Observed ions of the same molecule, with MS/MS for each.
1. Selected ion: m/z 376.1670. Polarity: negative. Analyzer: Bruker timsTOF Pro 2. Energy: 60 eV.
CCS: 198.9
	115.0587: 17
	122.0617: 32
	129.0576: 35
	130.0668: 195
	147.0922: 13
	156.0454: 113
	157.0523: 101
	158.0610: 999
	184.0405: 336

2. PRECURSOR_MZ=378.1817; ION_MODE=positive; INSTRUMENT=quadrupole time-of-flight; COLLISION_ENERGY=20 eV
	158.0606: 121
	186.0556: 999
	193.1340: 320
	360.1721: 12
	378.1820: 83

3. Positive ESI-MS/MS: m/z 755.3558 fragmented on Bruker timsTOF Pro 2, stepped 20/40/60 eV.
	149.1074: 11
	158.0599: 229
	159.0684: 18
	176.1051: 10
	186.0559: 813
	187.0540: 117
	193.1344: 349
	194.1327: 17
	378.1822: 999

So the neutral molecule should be 377.1743 from 376.1670 as [M-H]-; 377.1744 from 378.1817 as [M+H]+; 377.1743 from 755.3558 as [2M+H]+.
1. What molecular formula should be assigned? C22H23N3O3
2. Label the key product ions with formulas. from the [M+H]+ precursor, 193.1340 C11H17N2O+; 186.0556 C11H8NO2+; 158.0606 C10H8NO+
3. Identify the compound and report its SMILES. Cc1c(NC(=O)Cc2cc3ccccc3[nH]c2=O)cccc1N1CCOCC1
